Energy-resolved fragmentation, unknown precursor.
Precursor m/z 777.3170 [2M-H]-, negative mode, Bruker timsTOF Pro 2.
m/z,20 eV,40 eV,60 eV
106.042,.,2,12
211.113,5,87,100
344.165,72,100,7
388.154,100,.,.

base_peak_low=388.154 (C24H22NO4-); base_peak_high=211.113 (C15H15O-)
1. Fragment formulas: 388.154 C24H22NO4-, 344.165 C23H22NO2-, 211.113 C15H15O-, 106.042 C7H6O-
2. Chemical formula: C24H23NO4
3. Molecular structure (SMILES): c1ccc(C)cc1COc1cccc(CC(=O)Nc2cccc(CC(=O)O)c2)c1
